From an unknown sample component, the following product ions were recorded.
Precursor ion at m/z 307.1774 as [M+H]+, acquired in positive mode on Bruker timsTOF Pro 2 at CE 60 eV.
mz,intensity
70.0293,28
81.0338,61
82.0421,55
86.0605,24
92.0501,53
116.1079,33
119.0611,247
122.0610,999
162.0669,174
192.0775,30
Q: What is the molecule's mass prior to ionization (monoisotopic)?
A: 306.1692
Q: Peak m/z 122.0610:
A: C7H8NO+
Q: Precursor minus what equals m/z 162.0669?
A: C7H15NO2
Q: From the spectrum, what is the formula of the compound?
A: C15H22N4O3
Q: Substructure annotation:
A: urea, morpholine, pyrimidine
Q: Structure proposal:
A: CC1OCCN(C(=O)NCc2ncc3c(n2)CCOC3)C1C
